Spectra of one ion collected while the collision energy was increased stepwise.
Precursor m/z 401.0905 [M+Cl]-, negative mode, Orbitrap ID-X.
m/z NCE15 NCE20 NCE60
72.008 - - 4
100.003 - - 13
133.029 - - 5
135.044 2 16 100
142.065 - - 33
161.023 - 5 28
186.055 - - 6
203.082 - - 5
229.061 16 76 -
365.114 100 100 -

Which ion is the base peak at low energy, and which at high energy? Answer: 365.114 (C20H17N2O5-) and 135.044 (C8H7O2-), respectively.
Major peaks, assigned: 365.114 C20H17N2O5-, 229.061 C12H9N2O3-, 161.023 C9H5O3-, 142.065 C10H8N-, 135.044 C8H7O2-, 100.003 C3H2NO3-. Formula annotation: C20H18N2O5. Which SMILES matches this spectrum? O=C(C=Cc1ccc(O)c(O)c1)NC(Cc1c[nH]c2ccccc12)C(=O)O. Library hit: N-Caffeoyltryptophan.
